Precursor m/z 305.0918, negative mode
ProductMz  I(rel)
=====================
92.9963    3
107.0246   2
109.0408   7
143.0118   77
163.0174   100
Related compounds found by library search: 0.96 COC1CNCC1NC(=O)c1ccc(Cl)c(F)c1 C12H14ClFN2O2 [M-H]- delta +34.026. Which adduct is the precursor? [M-H]-. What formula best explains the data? C13H14F4N2O2. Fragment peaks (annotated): 163.0174 C7H3F4-; 143.0118 C7H2F3-; 109.0408 C5H5N2O-. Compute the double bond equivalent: 6. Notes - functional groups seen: amide, methoxy, secondary amine, benzene ring, pyrrolidine, trifluoromethyl, aryl fluoride. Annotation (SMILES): COC1CNCC1NC(=O)c1cccc(C(F)(F)F)c1F. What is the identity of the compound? rac-2-fluoro-N-[(3R,4R)-4-methoxypyrrolidin-3-yl]-3-(trifluoromethyl)benzamide. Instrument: Bruker timsTOF Pro 2. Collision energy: 40 eV. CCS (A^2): 164.8.
